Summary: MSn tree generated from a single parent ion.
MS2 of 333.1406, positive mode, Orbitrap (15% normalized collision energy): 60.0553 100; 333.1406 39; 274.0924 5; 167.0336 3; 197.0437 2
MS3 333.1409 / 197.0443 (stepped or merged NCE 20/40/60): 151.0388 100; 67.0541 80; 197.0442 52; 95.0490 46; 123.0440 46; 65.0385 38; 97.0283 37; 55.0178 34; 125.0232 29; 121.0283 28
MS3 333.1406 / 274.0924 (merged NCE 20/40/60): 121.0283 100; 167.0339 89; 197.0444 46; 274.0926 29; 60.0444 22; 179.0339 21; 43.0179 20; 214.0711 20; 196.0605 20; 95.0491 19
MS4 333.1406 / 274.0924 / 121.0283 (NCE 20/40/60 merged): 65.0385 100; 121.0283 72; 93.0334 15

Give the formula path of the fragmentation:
C12H21N4O7+, minus C3H12N4O2 gives C9H9O5+
C12H21N4O7+, minus CH5N3 gives C11H16NO7+
ADDUCT	[M+H]+
FORMULA	C12H20N4O7
SMILES	CC(=O)NC1C(N=C(N)N)C=C(C(=O)O)OC1C(O)C(O)CO
NAME	Zanamivir
